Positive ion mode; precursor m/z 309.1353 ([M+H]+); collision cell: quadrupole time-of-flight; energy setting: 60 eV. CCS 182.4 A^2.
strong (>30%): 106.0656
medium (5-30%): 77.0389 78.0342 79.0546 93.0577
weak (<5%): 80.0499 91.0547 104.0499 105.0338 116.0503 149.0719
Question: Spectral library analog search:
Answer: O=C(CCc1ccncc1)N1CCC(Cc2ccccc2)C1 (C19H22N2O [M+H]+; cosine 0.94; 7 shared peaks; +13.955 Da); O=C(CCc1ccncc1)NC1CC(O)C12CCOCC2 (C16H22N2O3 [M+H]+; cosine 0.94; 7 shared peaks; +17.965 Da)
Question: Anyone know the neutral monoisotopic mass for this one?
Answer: 308.1273
Question: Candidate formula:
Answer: C17H16N4O2
Question: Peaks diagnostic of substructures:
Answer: 77.0389 = phenyl
Question: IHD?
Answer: 12
Question: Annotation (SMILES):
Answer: O=C(NCCc1ccncc1)Nc1cc(-c2ccccc2)on1
